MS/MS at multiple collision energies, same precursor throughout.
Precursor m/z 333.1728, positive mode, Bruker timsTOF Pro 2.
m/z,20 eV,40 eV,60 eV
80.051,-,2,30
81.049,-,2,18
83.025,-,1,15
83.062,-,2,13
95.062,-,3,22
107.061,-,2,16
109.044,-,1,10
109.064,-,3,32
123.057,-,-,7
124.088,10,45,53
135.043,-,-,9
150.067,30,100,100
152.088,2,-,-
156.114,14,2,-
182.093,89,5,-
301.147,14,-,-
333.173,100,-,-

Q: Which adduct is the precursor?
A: [M+H]+
Q: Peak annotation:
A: 301.147 C16H18FN4O+, 182.093 C8H12N3O2+, 156.114 C7H14N3O+, 109.044 C7H6F+, 83.062 C4H7N2+
Q: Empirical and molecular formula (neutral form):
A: C17H21FN4O2
Q: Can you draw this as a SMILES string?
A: COCCc1cc(NC(=O)NC2CC2c2ccc(F)cc2)n(C)n1
